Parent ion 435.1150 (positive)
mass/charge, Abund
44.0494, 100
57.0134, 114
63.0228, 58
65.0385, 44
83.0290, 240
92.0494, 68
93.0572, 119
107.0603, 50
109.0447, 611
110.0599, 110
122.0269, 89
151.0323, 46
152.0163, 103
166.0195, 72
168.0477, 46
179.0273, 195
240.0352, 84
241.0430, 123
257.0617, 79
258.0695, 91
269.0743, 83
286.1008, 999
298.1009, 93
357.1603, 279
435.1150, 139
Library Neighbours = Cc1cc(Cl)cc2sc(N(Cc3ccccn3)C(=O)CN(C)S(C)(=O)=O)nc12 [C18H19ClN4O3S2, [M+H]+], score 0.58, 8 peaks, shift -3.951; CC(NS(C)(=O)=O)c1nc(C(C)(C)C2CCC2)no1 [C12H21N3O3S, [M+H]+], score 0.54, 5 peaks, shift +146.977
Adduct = [M+H]+
Formula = C19H22N4O4S2
Smiles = CCOc1cccc2sc(N(Cc3ccccn3)C(=O)CN(C)S(C)(=O)=O)nc12
Instrument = Orbitrap ID-X, MSn scans merged into one pseudo-MS2
Collision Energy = NCE 20/30/40/60 merged
